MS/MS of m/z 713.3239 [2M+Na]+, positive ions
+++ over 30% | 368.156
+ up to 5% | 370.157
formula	C16H22F3N3O2
instrument	Bruker timsTOF Pro 2
collision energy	40 eV
ccs	255.0
